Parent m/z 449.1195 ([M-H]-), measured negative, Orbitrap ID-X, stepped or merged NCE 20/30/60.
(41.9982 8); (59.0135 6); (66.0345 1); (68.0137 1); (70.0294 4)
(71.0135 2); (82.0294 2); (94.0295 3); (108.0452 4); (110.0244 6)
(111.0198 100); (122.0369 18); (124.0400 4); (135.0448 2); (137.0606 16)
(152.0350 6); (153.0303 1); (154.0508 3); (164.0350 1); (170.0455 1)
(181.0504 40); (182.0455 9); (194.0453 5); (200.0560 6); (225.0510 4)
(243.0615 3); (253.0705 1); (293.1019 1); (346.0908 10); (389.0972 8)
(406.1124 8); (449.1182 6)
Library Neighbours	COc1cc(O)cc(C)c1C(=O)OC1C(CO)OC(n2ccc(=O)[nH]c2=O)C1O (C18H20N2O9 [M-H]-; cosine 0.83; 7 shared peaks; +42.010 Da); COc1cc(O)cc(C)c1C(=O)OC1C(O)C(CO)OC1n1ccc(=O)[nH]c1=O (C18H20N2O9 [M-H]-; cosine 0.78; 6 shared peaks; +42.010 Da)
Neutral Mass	450.1274
Formula	C20H22N2O10
Fragments	182.0455 C8H8NO4-, 181.0504 C9H9O4-, 137.0606 C8H9O2-, 122.0369 C7H6O2-, 111.0198 C4H3N2O2-
Diagnostic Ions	59.0135 = acetate or sugar cross-ring ion, 41.9982 = cyanate
Class	Nucleosides, nucleotides, and analogues / Pyrimidine nucleosides
Np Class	Carbohydrates > Nucleosides
Smiles	COc1cc(O)cc(C)c1C(=O)OC1C(CO)OC(n2ccc(=O)[nH]c2=O)C1OC(C)=O
Name	kipukasin B
